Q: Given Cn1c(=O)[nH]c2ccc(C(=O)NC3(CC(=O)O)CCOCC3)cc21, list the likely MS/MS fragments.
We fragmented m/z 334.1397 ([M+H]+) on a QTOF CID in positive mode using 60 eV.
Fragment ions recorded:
- +++ [>30%]: 119.061 [C7H7N2+], 147.056 [C8H7N2O+]
- ++ [5-30%]: 92.050 [C6H6N+], 149.071 [C8H9N2O+], 175.050 [C9H7N2O2+]
- + [<5%]: 65.039 [C5H5+], 134.047 [C7H6N2O+]
